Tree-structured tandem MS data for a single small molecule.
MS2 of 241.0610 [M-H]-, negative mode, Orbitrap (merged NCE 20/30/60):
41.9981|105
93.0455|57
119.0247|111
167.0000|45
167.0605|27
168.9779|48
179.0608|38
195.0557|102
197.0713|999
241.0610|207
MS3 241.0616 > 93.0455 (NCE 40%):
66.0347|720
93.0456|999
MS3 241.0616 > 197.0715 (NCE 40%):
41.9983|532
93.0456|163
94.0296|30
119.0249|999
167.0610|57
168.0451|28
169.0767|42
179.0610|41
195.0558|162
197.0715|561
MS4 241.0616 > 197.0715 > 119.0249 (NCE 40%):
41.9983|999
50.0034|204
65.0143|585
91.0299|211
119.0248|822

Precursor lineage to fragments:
C13H9N2O3- -(C8H4O3)-> C5H5N2-
C13H9N2O3- -(CO2)-> C12H9N2O- -(C6H6)-> C6H3N2O-
Formula: C13H10N2O3
Smiles: O=C(Nc1cnccc1C(=O)O)c1ccccc1
